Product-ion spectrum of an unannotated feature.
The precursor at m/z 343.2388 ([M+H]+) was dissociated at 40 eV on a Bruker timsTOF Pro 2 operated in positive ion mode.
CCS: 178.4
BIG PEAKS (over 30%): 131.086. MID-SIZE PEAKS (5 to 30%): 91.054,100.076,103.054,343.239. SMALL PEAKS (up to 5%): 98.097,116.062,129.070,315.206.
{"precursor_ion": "C21H31N2O2+", "formula": "C21H30N2O2", "rdbe": "8", "smiles": "O=C(N1CCCC(CN2CCOCC2)C1)C1(c2ccccc2)CCC1"}
